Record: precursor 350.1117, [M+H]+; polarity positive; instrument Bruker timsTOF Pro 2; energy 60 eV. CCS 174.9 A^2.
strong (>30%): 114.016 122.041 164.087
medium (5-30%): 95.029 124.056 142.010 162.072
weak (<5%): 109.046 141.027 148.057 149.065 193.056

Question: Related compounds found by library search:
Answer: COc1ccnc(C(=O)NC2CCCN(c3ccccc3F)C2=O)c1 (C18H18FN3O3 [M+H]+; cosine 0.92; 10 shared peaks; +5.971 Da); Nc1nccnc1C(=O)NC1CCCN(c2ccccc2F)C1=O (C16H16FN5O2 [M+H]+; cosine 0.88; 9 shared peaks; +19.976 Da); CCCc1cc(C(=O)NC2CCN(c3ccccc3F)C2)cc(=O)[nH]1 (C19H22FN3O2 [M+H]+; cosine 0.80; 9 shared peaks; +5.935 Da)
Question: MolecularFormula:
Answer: C17H14F3N3O2
Question: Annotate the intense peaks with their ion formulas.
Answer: 164.087 C10H11FN+, 122.041 C7H5FN+, 95.029 C6H4F+
Question: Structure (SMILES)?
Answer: O=C(NC1CCCN(c2ccccc2F)C1=O)c1ncc(F)cc1F
